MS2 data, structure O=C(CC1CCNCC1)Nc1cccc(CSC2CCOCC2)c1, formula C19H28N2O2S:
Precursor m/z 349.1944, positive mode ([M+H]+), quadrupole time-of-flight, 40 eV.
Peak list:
strong (>30%): 82.0655 [C5H8N+] 126.0917 [C7H12NO+]
medium (5-30%): 83.0497 [C5H7O+] 106.0652 [C7H8N+] 108.0810 [C7H10N+]
weak (<5%): 80.0498 [C5H6N+]
CCS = 179.5
